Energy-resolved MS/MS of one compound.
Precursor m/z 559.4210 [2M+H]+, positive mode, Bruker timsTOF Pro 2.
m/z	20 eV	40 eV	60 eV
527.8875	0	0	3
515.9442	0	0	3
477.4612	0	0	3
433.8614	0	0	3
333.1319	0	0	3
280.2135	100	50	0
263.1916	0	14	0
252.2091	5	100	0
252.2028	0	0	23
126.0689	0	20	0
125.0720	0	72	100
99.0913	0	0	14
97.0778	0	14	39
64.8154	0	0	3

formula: C14H25N5O
smiles: NCCCn1cc(C(=O)NCCC2CCCCC2)nn1
name: 1-(3-aminopropyl)-N-(2-cyclohexylethyl)-1H-1,2,3-triazole-4-carboxamide
